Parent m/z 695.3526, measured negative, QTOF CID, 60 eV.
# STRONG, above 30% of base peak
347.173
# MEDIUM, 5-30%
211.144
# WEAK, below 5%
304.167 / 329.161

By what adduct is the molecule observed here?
[2M-H]-
What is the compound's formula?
C17H24N4O4
Propose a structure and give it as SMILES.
NC(=O)c1cc(C(=O)N2CCC(NC(=O)C3CCCC3)C(O)C2)c[nH]1
Assigned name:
rac-4-[(3R,4R)-4-cyclopentaneamido-3-hydroxypiperidine-1-carbonyl]-1H-pyrrole-2-carboxamide
